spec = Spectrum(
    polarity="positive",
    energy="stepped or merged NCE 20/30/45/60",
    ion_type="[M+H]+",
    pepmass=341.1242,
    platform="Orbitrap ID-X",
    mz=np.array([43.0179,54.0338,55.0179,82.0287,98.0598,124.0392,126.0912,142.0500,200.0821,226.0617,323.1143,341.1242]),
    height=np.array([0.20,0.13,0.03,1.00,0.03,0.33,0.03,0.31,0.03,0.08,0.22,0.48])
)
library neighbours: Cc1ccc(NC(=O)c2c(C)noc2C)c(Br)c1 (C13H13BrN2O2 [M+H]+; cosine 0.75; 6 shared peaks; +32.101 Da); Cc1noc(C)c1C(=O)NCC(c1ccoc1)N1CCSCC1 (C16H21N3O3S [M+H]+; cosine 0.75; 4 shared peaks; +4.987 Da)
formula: C17H16N4O4
fragments: 323.1143 C17H15N4O3+; 226.0617 C12H8N3O2+; 124.0392 C6H6NO2+; 82.0287 C4H4NO+; 54.0338 C3H4N+
groups: carboxylic acid; amide; benzene ring; pyrazole
smiles: Cc1noc(C)c1C(=O)Nc1cccc(-n2ncc(C(=O)O)c2C)c1
